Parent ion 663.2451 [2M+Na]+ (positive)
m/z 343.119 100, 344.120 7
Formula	C15H17FN4O3
Instrument	Bruker timsTOF Pro 2
Collision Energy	60 eV
Ccs	234.6
